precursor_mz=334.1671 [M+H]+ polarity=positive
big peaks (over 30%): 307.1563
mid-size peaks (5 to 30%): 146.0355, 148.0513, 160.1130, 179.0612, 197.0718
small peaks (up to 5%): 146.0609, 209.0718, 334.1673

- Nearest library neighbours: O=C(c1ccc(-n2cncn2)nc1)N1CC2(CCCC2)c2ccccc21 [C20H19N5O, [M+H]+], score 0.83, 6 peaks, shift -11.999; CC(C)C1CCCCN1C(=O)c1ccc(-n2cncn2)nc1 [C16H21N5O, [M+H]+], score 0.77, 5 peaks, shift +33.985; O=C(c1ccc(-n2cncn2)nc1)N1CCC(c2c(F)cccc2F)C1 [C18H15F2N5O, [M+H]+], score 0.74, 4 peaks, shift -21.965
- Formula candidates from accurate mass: C19H19N5O (+2.6 ppm), C11H23F4N5S (-3.6 ppm), C14H25FN3O3P (-5.8 ppm), C11H26F2N3O4P (-9.2 ppm); 36 CHNOPSFCl formulas within 10 ppm
- Identify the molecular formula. C19H19N5O
- Assign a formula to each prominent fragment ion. 197.0718 C12H9N2O+, 179.0612 C12H7N2+, 160.1130 C11H14N+
- Structure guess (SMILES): CC1CCCN(C(=O)c2ccc(-n3cncn3)nc2)c2ccccc21
- Instrument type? Bruker timsTOF Pro 2
- CE: 40 eV
- CCS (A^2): 187.9
